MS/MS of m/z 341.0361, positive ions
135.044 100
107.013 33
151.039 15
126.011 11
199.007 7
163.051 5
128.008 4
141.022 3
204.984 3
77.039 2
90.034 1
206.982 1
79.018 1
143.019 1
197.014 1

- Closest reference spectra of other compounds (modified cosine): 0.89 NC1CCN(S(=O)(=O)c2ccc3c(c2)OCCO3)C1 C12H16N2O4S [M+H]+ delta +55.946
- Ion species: [M+H]+
- Formula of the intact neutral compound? C14H13ClN2O4S
- Assign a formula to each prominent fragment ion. 135.044 C8H7O2+, 126.011 C6H5ClN+, 107.013 C6H3O2+
- Can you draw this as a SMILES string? O=S(=O)(NCc1ncccc1Cl)c1ccc2c(c1)OCCO2
- MS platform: Bruker timsTOF Pro 2
- CE: 40 eV
- Collision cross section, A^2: 174.9
